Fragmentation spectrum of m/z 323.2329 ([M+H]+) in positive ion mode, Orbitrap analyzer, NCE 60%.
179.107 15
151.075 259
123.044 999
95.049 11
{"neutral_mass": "322.2256", "formula": "C18H30N2O3", "precursor_ion": "C18H31N2O3+", "fragments": "151.075 C9H11O2+", "smiles": "CCOc1ccc(CNCCCN2CCOCC2)cc1OCC"}
